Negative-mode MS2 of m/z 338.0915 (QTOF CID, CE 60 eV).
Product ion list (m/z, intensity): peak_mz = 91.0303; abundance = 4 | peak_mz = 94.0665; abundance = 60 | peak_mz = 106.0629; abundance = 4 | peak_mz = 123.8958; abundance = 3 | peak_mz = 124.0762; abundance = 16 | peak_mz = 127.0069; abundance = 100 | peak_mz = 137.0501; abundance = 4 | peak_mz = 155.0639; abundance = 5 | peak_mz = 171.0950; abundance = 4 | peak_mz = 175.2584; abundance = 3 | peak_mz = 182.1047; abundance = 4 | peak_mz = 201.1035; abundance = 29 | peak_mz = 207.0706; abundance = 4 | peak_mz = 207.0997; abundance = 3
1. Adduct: [M-H]-
2. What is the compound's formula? C15H18ClN3O4
3. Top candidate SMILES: c1(Cl)cc(C(=O)O)cnc1N1CC2COCCC2(C(=O)NC)C1
4. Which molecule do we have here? 6-[(3aR,7aR)-7a-(methylcarbamoyl)-octahydropyrano[3,4-c]pyrrol-2-yl]-5-chloropyridine-3-carboxylic acid
